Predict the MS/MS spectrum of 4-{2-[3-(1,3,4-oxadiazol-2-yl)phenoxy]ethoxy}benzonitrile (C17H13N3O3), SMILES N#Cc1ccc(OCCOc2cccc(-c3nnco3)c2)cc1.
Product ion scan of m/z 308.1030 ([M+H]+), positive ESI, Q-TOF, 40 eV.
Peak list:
91.055 Th, 0.640 [C7H7+]
93.034 Th, 0.235 [C6H5O+]
102.034 Th, 0.260 [C7H4N+]
116.050 Th, 0.339 [C8H6N+]
118.065 Th, 0.371 [C8H8N+]
119.050 Th, 0.588 [C8H7O+]
121.029 Th, 0.476
134.048 Th, 0.505 [C7H6N2O+]
146.061 Th, 0.341 [C9H8NO+]
147.045 Th, 0.642 [C9H7O2+]
162.043 Th, 0.403 [C8H6N2O2+]
163.050 Th, 0.310 [C8H7N2O2+]
166.066 Th, 0.332
194.061 Th, 0.281
266.082 Th, 1.000 [C16H12NO3+]
